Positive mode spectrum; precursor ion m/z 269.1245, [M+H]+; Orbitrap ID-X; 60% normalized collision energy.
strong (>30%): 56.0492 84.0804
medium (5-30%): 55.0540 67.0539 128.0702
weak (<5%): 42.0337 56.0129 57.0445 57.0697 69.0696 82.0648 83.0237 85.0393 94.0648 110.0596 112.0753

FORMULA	C11H16N4O4
RDBE	6
SMILES	C(NC(=O)N1CCCC(C(=O)O)C1)c1nc(C)no1
